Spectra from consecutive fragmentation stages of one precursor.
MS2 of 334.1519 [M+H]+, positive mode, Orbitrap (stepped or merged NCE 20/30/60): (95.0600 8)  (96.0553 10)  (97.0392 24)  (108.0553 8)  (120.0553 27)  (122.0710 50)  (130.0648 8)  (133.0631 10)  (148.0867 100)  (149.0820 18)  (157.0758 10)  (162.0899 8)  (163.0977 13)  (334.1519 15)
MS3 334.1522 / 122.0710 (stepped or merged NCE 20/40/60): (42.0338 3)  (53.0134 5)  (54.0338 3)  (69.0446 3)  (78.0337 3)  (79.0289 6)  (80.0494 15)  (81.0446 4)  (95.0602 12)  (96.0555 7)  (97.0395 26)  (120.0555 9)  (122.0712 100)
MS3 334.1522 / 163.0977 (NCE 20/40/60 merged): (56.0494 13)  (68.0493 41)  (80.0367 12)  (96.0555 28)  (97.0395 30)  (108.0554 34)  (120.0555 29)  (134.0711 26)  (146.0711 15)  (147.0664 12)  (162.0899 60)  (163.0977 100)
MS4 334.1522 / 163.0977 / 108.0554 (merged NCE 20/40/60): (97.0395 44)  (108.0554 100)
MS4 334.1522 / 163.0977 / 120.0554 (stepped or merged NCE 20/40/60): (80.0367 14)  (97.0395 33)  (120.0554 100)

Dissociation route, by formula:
C16H16N9+, minus C10H8N6 gives C6H8N3+
C16H16N9+, minus C8H5N5 gives C8H11N4+, minus C3H5N gives C5H6N3+
C16H16N9+, minus C8H5N5 gives C8H11N4+, minus C2H5N gives C6H6N3+
Molecular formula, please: C16H15N9. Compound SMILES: c1cnc(N2CCN(c3nn4nnnc4c4ccccc34)CC2)nc1. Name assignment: 2-(4-{[1,2,3,4]TETRAZOLO[5,1-A]PHTHALAZIN-6-YL}PIPERAZIN-1-YL)PYRIMIDINE.
